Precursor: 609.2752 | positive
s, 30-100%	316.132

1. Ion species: [2M+Na]+
2. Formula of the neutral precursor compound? C16H20FNO3
3. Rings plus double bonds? 7
4. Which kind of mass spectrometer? Bruker timsTOF Pro 2
5. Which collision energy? 20 eV
6. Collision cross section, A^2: 243.3
